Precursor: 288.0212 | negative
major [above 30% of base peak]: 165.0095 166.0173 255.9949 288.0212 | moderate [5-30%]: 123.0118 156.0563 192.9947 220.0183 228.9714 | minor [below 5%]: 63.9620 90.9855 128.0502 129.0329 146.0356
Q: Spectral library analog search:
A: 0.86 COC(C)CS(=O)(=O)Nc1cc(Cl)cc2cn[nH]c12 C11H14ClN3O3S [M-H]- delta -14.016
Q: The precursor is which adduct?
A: [M-H]-
Q: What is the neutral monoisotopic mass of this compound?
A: 289.0288
Q: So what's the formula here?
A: C10H12ClN3O3S
Q: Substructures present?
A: methoxy, aniline nitrogen, sulfonamide, benzene ring, pyrazole, aryl chloride
Q: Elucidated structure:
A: COCCS(=O)(=O)Nc1ccc2[nH]ncc2c1Cl
Q: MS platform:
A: Orbitrap ID-X
Q: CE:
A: NCE 30%
